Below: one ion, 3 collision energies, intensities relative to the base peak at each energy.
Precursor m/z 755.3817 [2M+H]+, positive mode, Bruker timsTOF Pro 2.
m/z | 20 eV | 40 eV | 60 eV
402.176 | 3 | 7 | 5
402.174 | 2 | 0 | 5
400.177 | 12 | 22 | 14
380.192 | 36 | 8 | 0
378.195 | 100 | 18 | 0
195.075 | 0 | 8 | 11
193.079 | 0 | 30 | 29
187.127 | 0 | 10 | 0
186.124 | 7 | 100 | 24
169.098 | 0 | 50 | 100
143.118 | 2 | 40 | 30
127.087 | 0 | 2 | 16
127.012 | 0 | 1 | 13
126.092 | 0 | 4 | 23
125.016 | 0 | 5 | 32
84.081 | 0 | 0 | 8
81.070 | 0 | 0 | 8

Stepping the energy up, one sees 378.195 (C20H29ClN3O2+) lose its lead to 169.098 (C8H13N2O2+).
{"fragments": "378.195 C20H29ClN3O2+; 193.079 C12H14Cl+; 186.124 C8H16N3O2+; 169.098 C8H13N2O2+; 143.118 C7H15N2O+; 127.087 C6H11N2O+; 126.092 C7H12NO+; 125.016 C7H6Cl+", "formula": "C20H28ClN3O2", "smiles": "CC(=O)N1CCC(NC(=O)NC(c2cccc(Cl)c2)C2CCCC2)CC1"}
